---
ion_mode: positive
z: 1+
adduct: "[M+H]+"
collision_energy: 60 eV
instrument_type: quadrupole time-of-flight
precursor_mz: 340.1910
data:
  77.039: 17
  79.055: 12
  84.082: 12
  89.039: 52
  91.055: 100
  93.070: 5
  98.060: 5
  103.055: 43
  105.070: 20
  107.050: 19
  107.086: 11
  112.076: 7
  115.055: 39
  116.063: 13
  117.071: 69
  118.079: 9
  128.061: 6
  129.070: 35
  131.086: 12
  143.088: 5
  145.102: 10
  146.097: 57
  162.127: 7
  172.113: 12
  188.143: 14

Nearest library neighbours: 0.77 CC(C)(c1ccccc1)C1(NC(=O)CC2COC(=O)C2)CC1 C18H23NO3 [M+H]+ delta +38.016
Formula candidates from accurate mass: C21H25NO3 (+0.8 ppm), C18H26FNO4 (-2.5 ppm), C16H34ClNS2 (+4.7 ppm), C14H30FN3OS2 (+6.8 ppm), C15H30ClNO5 (+7.3 ppm); 33 CHNOPSFCl formulas within 10 ppm
Formula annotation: C21H25NO3
Assign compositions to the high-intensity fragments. 146.097 C10H12N+, 129.070 C10H9+, 117.071 C9H9+, 115.055 C9H7+, 105.070 C8H9+, 103.055 C8H7+, 91.055 C7H7+, 89.039 C7H5+
Structure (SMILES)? CC(Oc1cccc(CO)c1)C(=O)N1CCC(c2ccccc2)CC1
